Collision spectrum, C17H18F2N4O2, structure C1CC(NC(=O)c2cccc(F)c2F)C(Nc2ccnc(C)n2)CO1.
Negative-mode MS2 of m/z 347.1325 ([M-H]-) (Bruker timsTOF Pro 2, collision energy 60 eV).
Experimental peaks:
73.009 27
93.015 100
108.057 6
113.022 54
160.088 3
Collision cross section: 182.8
